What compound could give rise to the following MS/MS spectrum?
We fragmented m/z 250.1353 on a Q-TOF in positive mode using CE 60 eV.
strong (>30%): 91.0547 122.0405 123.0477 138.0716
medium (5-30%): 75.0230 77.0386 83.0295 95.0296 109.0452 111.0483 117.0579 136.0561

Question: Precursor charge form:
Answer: [M+H]+
Question: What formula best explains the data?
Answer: C13H16FN3O
Question: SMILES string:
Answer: CC(C)c1nnc(CN(C)c2ccccc2F)o1
